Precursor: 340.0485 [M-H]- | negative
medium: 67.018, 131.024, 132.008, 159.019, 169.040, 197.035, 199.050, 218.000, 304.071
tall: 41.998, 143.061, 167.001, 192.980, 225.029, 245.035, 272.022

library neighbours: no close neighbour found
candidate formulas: C11H13ClN7O2P (+0.3 ppm), C14H16Cl2F3NO (-1.0 ppm), C17H12ClN3O3 (-2.8 ppm); 50 CHNOPSFCl formulas within 5 ppm
formula: C17H12ClN3O3
precursor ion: C17H11ClN3O3-
fragments: 272.022 C13H7ClN3O2-; 225.029 C12H5N2O3-; 192.980 C8H2ClN2O2-; 167.001 C7H4ClN2O-; 41.998 CNO-
smiles: O=C(Nc1ccc(NC(=O)c2ccco2)c(Cl)c1)c1cccnc1
name: N-[3-chloro-4-(2-furoylamino)phenyl]nicotinamide
instrument: Orbitrap ID-X
collision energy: NCE 60
